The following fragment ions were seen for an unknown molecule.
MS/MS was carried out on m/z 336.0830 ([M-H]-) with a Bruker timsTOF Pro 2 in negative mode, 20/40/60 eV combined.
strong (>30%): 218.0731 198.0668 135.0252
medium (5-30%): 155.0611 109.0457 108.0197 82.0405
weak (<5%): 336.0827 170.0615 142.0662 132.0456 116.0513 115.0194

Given [M-H]-, one obtains M = 336.0830 + 1.0073 = 337.0903 Da.
84 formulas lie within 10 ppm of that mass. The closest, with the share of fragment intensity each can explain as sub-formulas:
C13H10F3N7O +1.1 ppm, 100%
C15H16FN3O3S +1.9 ppm, 100%
C10H11F4N7O2 -2.3 ppm, 100%
C16H9F2N7 +4.5 ppm, 100%
Both C15H16FN3O3S and C16H9F2N7 annotate the same product ions, yet the formula is C15H16FN3O3S (+1.9 ppm, RDBE 9).
Main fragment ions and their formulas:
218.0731 C11H9FN3O-, loss of C4H6O2S
198.0668 C11H8N3O-, loss of C4H7FO2S
135.0252 C8H4FO-, loss of C7H11N3O2S
132.0456 C8H6NO-, loss of C7H9FN2O2S
115.0194 C8H3O-, loss of C7H12FN3O2S
109.0457 C7H6F-, loss of C8H9N3O3S
108.0197 C4H2N3O-, loss of C11H13FO2S
82.0405 C3H4N3-, loss of C12H11FO3S
Substructure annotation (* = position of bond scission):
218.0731 *n1nccc1NC(=O)Cc1ccccc1F
198.0668 *c1ccccc1CC(=O)Nc1ccnn1*
135.0252 *C(=O)Cc1ccccc1F
132.0456 *NC(=O)Cc1ccccc1*
Candidate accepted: O=C(Cc1ccccc1F)Nc1ccnn1C1CCS(=O)(=O)C1, C15H16FN3O3S.
